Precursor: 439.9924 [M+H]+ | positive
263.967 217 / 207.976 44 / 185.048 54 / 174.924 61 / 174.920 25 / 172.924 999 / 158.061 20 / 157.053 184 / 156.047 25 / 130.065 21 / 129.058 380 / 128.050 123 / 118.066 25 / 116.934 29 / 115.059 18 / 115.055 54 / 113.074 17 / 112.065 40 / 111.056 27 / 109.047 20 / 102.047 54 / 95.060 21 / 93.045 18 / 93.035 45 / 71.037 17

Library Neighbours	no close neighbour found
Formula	C16H14BrN3O5S
Smiles	Cc1noc(NS(=O)(=O)c2ccc(NC(=O)c3ccc(Br)o3)cc2)c1C
Instrument	Bruker timsTOF Pro 2
Collision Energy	60 eV
Ccs	187.1
